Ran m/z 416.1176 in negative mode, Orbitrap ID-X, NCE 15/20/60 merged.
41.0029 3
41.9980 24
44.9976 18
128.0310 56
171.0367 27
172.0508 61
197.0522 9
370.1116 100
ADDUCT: [M+HCOO]-
CANDIDATE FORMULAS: C18H15F2N5O2 (0.0 ppm), C14H27Cl2N3O2S (-1.9 ppm), C14H24Cl2FN3O3 (+4.1 ppm), C13H23F6NS2 (+4.8 ppm); 51 CHNOPSFCl formulas within 5 ppm
FORMULA: C18H15F2N5O2
DIAGNOSTIC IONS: 41.9980 = cyanate
GROUPS: urea; benzene ring; pyridine; aryl fluoride
SMILES: Fc1cc(F)ccc1NC(=O)NCCn1nc(-c2cccnc2)ccc1=O
